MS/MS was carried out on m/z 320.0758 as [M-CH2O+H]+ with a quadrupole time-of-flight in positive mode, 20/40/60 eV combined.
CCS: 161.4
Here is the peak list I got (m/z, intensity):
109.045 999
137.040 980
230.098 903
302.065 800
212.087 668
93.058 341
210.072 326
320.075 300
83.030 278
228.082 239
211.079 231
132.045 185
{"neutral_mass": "349.0784", "precursor_ion": "C16H15FNO3S+", "diagnostic_ions": "109.045 = fluorobenzyl", "formula": "C17H16FNO4S", "groups": "amide; benzene ring; aryl fluoride", "smiles": "O=C(CS(=O)Cc1cc(F)cc2c1OCOC2)Nc1ccccc1"}
